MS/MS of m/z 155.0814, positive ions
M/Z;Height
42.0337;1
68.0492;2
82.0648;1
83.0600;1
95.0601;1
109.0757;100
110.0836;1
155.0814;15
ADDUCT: [M+H]+
FORMULA: C7H10N2O2
FRAGMENTS: 109.0757 C6H9N2+
SMILES: CC(C(=O)O)c1cnn(C)c1
INSTRUMENT: Orbitrap ID-X
COLLISION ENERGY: NCE 30%
